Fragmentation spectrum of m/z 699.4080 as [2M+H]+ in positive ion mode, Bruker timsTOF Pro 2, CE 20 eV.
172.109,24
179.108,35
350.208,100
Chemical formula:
C18H27N3O4
Which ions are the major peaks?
350.208 C18H28N3O4+; 179.108 C11H15O2+; 172.109 C7H14N3O2+
Propose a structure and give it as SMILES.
CCOc1ccc(C(COC)NC(=O)NC2CCC(=O)N(C)C2)cc1
Identity:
3-[1-(4-ethoxyphenyl)-2-methoxyethyl]-1-(1-methyl-6-oxopiperidin-3-yl)urea
